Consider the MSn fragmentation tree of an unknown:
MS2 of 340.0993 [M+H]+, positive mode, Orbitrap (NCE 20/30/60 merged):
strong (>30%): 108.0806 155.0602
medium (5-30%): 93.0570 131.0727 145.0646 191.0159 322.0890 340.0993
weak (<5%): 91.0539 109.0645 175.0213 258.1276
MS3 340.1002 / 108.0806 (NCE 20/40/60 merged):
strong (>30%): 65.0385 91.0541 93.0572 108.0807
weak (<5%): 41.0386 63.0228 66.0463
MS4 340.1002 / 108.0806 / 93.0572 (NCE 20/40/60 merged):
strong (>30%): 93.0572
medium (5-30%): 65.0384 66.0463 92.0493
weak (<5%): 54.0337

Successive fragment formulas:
C19H18NO3S+, minus C12H8O3S gives C7H10N+, minus CH3 gives C6H7N+
Question: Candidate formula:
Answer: C19H17NO3S
Question: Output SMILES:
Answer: Cc1cccc(NC(=O)CS(=O)(=O)c2ccc3ccccc3c2)c1
Question: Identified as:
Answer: N-(3-methylphenyl)-2-(2-naphthylsulfonyl)acetamide
